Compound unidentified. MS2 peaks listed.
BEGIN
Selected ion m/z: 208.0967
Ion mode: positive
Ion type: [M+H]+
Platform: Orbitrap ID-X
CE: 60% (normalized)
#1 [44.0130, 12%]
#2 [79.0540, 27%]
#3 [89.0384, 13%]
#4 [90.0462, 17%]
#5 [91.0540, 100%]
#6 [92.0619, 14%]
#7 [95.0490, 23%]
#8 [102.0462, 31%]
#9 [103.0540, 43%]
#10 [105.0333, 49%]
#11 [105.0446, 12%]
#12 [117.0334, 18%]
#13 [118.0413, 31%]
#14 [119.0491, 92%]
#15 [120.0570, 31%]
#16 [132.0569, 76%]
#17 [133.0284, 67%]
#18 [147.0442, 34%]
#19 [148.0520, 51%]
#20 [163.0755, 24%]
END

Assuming [M+H]+, what neutral mass results? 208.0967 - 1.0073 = 207.0894 Da.
For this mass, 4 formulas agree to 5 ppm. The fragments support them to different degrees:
C9H15F2NS +0.5 ppm, 5%
C11H13NO3 -0.6 ppm, 98%
C6H14ClN5O +3.6 ppm, 21%
C5H14N5O2P +4.4 ppm, 62%
m/z 163.0755 fits C11H13NO3 (as C10H11O2+) and rules out C5H14N5O2P.
Fragment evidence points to C11H13NO3; deviation -0.6 ppm, 6 rings plus double bonds.
How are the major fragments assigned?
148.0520 C9H8O2+, loss of C2H6NO
147.0442 C9H7O2+, loss of C2H7NO; coumaroyl acylium
132.0569 C9H8O+, loss of C2H6NO2
120.0570 C8H8O+, loss of C3H6NO2
119.0491 C8H7O+, loss of C3H7NO2
105.0333 C7H5O+, loss of C4H9NO2
103.0540 C8H7+, loss of C3H7NO3
102.0462 C8H6+, loss of C3H8NO3
91.0540 C7H7+, loss of C4H7NO3; benzyl/tropylium
Our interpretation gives 3,4-Dimethoxycinnamamide (C11H13NO3): COc1ccc(C=CC(N)=O)cc1OC
Compound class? Phenylpropanoids and polyketides > Cinnamic acids and derivatives > Cinnamic acid amides
